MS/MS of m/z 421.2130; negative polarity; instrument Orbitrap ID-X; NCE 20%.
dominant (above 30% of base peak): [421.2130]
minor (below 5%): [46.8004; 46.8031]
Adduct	[M-H]-
Formula	C26H26N6
Precursor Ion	C26H25N6-
